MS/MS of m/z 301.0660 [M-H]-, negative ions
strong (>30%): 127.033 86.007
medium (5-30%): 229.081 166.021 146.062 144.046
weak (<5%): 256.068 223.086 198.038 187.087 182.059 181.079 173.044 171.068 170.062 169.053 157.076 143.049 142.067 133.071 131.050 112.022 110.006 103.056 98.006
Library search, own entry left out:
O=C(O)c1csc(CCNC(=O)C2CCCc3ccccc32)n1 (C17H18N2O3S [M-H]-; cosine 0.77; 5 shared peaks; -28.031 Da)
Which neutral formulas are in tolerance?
C8H14N8OS2 (+0.3 ppm), C15H14N2O3S (+2.5 ppm), C20H11FO2 (-3.4 ppm), C14H16ClFO4 (+3.8 ppm), C9H15N6O2PS (+5.9 ppm); 59 CHNOPSFCl formulas within 10 ppm
What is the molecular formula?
C15H14N2O3S
If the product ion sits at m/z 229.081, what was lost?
C2O3
Identify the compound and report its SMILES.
O=C(O)c1csc(CCNC(=O)C2Cc3ccccc32)n1
Which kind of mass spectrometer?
Bruker timsTOF Pro 2
CE:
40 eV
CCS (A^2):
172.2
